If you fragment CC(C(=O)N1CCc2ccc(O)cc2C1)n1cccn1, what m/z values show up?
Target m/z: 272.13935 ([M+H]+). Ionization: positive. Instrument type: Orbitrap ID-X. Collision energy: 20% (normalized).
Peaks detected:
95.06034  22; 148.07563  71; 150.09138  4; 176.10711  16; 204.10192  4; 272.13964  100
